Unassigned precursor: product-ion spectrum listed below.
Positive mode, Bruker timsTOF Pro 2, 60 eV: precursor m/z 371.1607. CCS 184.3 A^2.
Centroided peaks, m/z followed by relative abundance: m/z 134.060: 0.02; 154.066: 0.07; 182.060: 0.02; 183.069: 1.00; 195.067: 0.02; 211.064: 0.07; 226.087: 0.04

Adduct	[M+H]+
Formula	C20H22N2O5
Rdbe	11
Groups	carboxylic acid; amide; methoxy; aniline nitrogen; benzene ring; morpholine
Smiles	COc1ccc(Nc2ccccc2C(=O)N2CCOC(CC(=O)O)C2)cc1
